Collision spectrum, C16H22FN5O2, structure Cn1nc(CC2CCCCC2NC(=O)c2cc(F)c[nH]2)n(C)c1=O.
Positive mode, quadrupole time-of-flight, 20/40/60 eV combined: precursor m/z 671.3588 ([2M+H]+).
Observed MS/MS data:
strong (>30%): 336.1835 208.1448
medium (5-30%): 225.1710 126.0661
weak (<5%): 252.1496
